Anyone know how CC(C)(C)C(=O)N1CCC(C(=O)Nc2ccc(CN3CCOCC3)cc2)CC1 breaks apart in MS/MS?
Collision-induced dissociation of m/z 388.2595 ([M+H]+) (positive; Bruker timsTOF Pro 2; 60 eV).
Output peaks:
strong (>30%): 106.066 [C7H8N+]
medium (5-30%): 112.076 [C6H10NO+] 84.081 [C5H10N+]
weak (<5%): 77.039 [C6H5+] 79.054 [C6H7+]
Ion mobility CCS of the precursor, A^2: 186.8
